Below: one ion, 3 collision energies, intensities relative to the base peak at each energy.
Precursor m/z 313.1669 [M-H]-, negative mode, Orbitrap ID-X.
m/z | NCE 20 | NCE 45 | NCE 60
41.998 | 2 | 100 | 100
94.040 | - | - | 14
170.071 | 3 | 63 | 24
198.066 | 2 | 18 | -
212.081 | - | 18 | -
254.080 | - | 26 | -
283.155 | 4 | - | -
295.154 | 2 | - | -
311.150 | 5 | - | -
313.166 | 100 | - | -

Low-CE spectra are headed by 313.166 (C17H21N4O2-); high-CE spectra are headed by 41.998 (CNO-).
Elemental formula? C17H22N4O2
What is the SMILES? c1(Nc2cccc(C(=O)NC(CO)C(C)CC)c2)ncccn1
